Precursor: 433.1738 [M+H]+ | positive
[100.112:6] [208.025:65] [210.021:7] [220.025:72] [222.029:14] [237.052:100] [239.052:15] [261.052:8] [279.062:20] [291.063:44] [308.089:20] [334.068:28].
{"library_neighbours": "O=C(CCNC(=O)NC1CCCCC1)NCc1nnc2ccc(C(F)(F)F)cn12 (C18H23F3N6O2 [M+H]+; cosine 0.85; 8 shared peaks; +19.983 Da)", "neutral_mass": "432.1654", "formula": "C21H28N4O2S2", "fragments": "237.052 C11H13N2S2+, 220.025 C11H10NS2+, 208.025 C10H10NS2+", "groups": "amide; urea; thiophene; thiazole", "name": "1-cyclohexyl-3-{3-[2-(2-methyl-1,3-thiazol-4-yl)-4H,5H,6H,7H-thieno[3,2-c]pyridin-5-yl]-3-oxopropyl}urea", "smiles": "Cc1nc(-c2cc3c(s2)CCN(C(=O)CCNC(=O)NC2CCCCC2)C3)cs1", "instrument": "Bruker timsTOF Pro 2", "collision_energy": "40 eV", "ccs": "211.1"}
